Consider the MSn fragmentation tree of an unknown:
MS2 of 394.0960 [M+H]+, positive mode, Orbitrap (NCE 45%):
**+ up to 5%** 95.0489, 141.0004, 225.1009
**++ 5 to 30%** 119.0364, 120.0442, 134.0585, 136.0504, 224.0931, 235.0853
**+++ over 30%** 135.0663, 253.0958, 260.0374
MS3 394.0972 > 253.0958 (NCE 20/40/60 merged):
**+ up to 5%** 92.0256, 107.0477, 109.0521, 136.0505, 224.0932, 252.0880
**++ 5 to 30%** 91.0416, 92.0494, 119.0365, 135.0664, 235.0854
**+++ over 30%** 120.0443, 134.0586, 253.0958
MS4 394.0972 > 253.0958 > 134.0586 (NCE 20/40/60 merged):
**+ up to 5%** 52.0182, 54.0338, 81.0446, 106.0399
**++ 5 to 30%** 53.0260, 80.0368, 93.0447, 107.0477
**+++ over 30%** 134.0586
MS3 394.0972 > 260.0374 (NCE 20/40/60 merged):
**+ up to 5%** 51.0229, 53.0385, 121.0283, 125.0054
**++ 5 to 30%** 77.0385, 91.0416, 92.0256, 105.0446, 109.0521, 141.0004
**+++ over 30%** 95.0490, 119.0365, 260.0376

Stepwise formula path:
C19H16N5O3S+ -(C6H5O2S)-> C13H11N5O+ -(C7H5NO)-> C6H6N4+
C19H16N5O3S+ -(C6H6N4)-> C13H10NO3S+
1. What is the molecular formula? C19H15N5O3S
2. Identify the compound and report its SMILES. O=C(Nc1nc2ccncc2[nH]1)c1ccc(NS(=O)(=O)c2ccccc2)cc1
